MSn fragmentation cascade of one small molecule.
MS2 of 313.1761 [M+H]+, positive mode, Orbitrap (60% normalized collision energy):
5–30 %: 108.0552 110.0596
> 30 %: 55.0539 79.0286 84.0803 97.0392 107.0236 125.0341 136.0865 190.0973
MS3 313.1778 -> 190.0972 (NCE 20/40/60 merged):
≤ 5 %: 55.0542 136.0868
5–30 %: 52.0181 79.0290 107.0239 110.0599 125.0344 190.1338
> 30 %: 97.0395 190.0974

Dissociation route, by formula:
C16H21N6O+ -(C6H9N3)-> C10H12N3O+
Q: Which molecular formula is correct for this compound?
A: C16H20N6O
Q: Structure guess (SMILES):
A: O=C(c1cnccn1)N1CCCCC1c1nncn1CC1CC1
Q: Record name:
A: 2-{2-[4-(CYCLOPROPYLMETHYL)-4H-1,2,4-TRIAZOL-3-YL]PIPERIDINE-1-CARBONYL}PYRAZINE
